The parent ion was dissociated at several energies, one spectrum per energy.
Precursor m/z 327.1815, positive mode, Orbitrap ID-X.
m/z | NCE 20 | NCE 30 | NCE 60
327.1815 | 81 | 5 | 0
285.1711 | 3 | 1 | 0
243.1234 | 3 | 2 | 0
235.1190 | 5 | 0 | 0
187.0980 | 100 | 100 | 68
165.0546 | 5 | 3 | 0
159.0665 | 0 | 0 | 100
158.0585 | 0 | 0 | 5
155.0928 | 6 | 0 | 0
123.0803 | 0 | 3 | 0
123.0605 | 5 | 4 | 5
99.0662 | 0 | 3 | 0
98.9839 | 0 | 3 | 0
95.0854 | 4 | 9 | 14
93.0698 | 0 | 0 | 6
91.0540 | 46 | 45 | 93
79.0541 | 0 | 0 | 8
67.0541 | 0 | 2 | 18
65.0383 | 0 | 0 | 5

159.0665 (C8H7N4+) becomes the base peak at high energy, while 187.0980 (C10H11N4+) holds that role at low energy.
{"adduct": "[M+H]+", "formula": "C18H22N4O2", "smiles": "O1CCC(CCC(=O)Nc2nc3cc(C#N)ccc3n2CC)CC1"}
